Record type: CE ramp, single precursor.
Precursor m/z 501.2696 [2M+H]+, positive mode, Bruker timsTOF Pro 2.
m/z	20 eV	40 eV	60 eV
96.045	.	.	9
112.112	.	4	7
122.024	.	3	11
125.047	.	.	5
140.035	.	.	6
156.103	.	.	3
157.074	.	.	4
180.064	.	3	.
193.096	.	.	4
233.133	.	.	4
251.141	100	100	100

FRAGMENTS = 251.141 C13H19N2O3+; 122.024 C6H4NO2+
FORMULA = C13H18N2O3
SMILES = CC1COC(C)(C)CN1C(=O)c1cc[nH]c(=O)c1
